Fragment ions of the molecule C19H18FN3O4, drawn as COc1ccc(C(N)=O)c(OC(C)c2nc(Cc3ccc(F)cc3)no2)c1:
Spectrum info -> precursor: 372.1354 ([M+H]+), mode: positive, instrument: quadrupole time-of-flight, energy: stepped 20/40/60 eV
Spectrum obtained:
95.050:11 109.045:100 135.048:14 150.070:10 151.039:51 177.083:32 327.114:10 355.109:54
CCS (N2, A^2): 178.4
